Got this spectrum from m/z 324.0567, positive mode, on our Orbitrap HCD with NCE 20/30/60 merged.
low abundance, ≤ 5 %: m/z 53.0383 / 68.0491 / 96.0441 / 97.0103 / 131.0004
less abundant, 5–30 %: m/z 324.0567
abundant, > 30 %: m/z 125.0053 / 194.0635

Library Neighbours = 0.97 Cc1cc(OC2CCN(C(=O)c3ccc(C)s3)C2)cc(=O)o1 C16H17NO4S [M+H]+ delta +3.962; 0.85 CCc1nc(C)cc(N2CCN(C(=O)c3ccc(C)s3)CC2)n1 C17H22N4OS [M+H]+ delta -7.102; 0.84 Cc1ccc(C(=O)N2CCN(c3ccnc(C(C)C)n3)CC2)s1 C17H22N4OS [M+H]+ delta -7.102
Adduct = [M+H]+
Candidate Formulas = C14H14ClN3O2S (-0.3 ppm), C13H16Cl2FNO3 (+0.9 ppm), C10H15FN3O4PS (-3.3 ppm), C8H14F4N3O2PS (+4.3 ppm), C13H3F2N9 (+4.6 ppm); 41 CHNOPSFCl formulas within 5 ppm
Formula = C14H14ClN3O2S
Fragments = 194.0635 C10H12NOS+; 131.0004 C4H4ClN2O+; 125.0053 C6H5OS+
Rdbe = 9
Smiles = Cc1csc(C(=O)N2CCC(Oc3ncc(Cl)cn3)C2)c1
